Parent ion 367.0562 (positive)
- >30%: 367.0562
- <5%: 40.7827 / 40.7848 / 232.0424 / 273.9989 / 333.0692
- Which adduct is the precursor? [M+H]+
- Possible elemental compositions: C17H16FO4PS (-0.5 ppm), C19H14N2O2S2 (-2.0 ppm), C11H12F6N2O3S (+4.5 ppm); 86 CHNOPSFCl formulas within 5 ppm
- Give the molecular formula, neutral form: C19H14N2O2S2
- Enter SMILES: COc1ccc(-c2csc3[nH]c(=S)n(-c4ccccc4)c(=O)c23)cc1
- Instrument: Orbitrap ID-X
- Collision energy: NCE 20%
